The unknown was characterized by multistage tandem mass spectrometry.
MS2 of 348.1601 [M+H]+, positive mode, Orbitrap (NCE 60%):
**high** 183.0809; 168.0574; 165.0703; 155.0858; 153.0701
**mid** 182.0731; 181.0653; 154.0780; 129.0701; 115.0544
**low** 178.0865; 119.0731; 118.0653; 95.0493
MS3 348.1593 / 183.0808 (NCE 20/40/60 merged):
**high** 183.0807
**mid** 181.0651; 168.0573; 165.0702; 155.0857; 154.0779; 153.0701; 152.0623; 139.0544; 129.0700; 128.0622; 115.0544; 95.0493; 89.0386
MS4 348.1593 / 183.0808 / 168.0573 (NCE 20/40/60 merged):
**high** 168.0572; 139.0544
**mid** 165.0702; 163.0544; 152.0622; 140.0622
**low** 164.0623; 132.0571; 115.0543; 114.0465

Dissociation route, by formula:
C22H22NO3+, minus C9H11NO2 gives C13H11O+, minus CH3 gives C12H8O+
- Neutral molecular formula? C22H21NO3
- Structure, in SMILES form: O=C(O)CCc1ccc(NCc2cccc(Oc3ccccc3)c2)cc1
